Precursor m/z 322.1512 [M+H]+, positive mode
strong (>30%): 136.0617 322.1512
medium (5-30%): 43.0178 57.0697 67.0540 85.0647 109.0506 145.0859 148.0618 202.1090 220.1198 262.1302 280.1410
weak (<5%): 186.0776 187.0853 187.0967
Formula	C14H19N5O4
Fragments	202.1090 C10H12N5+, 136.0617 C5H6N5+, 43.0178 C2H3O+
Class	Imidazopyrimidines / Purines and purine derivatives
Smiles	CC(=O)OCC(CCn1cnc2cnc(N)nc21)COC(C)=O
Name	famciclovir
Instrument	Orbitrap ID-X
Collision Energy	merged NCE 20/30/60
